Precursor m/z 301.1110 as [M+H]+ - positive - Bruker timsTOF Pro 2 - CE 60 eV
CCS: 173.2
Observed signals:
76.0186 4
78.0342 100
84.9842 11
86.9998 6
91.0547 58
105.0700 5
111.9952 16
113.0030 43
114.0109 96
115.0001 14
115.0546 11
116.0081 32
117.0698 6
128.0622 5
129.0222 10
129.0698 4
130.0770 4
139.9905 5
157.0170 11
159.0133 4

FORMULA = C17H17ClN2O
SMILES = O=C(NC(Cc1ccccc1)C1CC1)c1ccncc1Cl
